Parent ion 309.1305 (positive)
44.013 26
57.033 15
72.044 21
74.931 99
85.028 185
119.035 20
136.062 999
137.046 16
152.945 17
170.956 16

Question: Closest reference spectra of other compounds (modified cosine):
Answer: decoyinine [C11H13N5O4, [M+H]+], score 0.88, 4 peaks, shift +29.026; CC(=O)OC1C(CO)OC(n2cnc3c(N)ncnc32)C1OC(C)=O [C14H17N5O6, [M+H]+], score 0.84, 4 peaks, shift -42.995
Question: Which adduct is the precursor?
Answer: [M+H]+
Question: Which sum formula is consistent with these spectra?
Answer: C12H16N6O4
Question: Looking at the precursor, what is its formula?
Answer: C12H17N6O4+
Question: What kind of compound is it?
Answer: Purine nucleosides
Question: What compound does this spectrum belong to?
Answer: N-ETHYL-5'-CARBOXAMIDO ADENOSINE
Question: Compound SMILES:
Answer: CCNC(=O)C1OC(n2cnc3c(N)ncnc32)C(O)C1O
Question: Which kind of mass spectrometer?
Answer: Orbitrap ID-X
Question: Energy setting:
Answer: NCE 60
